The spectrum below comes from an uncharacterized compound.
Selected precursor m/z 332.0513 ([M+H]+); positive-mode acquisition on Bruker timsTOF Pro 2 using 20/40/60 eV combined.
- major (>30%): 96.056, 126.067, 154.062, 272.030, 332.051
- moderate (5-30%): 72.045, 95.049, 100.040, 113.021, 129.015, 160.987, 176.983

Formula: C12H11F2N3O4S
Smiles: COC(=O)Cn1cc(NS(=O)(=O)c2ccc(F)cc2F)cn1
